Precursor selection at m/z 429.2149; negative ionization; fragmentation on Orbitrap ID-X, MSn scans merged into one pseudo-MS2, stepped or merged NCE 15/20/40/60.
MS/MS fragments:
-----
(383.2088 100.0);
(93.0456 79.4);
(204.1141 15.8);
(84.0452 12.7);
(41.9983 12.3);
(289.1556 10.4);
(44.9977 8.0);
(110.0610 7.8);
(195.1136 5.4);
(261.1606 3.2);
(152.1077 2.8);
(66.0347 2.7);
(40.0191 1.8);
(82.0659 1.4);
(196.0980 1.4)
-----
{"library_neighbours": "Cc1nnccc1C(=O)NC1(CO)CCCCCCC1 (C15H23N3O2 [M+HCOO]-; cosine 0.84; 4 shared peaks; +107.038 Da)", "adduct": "[M+HCOO]-", "neutral_mass": "384.2161", "formula": "C21H28N4O3", "fragments": "383.2088 C21H27N4O3-, 289.1556 C16H21N2O3-, 204.1141 C11H14N3O-, 195.1136 C10H15N2O2-, 110.0610 C6H8NO-, 93.0456 C5H5N2-, 84.0452 C4H6NO-, 41.9983 CNO-", "neutral_losses": "CH2O2 (formic acid from the adduct) to 383.2088", "diagnostic_ions": "41.9983 = cyanate", "groups": "amide; pyridine; piperidine", "smiles": "O=C(Nc1ccccn1)C1CCN(C(=O)C2CCN(C(=O)C3CC3)CC2)CC1"}
